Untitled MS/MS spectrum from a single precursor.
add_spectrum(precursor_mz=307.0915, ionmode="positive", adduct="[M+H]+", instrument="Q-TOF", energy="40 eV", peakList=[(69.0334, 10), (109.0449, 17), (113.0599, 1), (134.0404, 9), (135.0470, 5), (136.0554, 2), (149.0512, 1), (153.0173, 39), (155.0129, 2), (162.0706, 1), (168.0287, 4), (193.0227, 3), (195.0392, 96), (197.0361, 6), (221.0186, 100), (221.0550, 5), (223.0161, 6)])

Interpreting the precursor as [M+H]+ gives M = 307.0915 - 1.0073, i.e. 306.0842 Da.
Of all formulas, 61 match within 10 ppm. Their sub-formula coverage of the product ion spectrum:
C7H17ClF2N6OS +0.4 ppm, 89%
C15H15FN2O2S +1.3 ppm, 98%
C10H16ClFN6S +4.1 ppm, 90%
C12H13F3N2O4 +4.8 ppm, 96%
C8H12F2N8OS +6.3 ppm, 98%
On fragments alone C15H15FN2O2S and C8H12F2N8OS are a draw. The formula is C15H15FN2O2S (+1.3 ppm, RDBE 9).
Peak-by-peak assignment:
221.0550 C11H10FN2S+, loss of C4H6O2
221.0186 C10H6FN2OS+, loss of C5H10O
195.0392 C9H8FN2S+, loss of C6H8O2
109.0449 C7H6F+, loss of C8H10N2O2S; fluorobenzyl
69.0334 C4H5O+, loss of C11H11FN2OS
Substructures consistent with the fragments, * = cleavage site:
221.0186 *C(=O)Nc1ncc(-c2ccc(F)cc2)s1
195.0392 *Nc1ncc(-c2ccc(F)cc2)s1
69.0334 *C1CCOC1*
Answer: C15H15FN2O2S, CC1OCCC1C(=O)Nc1ncc(-c2ccc(F)cc2)s1
